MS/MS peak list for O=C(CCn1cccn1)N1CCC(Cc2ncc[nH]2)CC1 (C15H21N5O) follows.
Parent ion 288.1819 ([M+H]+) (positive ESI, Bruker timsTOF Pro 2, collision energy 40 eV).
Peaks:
69.0455 = 3
81.0451 = 4
82.0528 = 3
82.0656 = 2
83.0611 = 4
95.0615 = 3
96.0817 = 3
121.0767 = 4
123.0562 = 20
137.1080 = 4
149.1084 = 100
164.1191 = 2
166.1347 = 56
192.1139 = 2
220.1453 = 48
CCS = 162.1
